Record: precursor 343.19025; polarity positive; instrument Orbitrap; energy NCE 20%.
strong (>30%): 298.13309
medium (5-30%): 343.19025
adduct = [M+H]+
formula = C14H26N6O2S
smiles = Cc1cc(N2CCCCC2)nc(NCCNS(=O)(=O)N(C)C)n1
